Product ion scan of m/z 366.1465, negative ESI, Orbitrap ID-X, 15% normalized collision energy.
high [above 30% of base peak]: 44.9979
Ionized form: [M+HCOO]-. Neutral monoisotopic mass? 321.1477. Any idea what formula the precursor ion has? C20H20N3O4-. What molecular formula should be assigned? C19H19N3O2. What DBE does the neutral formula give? 12. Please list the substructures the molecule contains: urea; benzene ring; pyridine; furan. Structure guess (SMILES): O=C(NCCc1ccccc1)NCc1ccc(-c2ccco2)nc1.
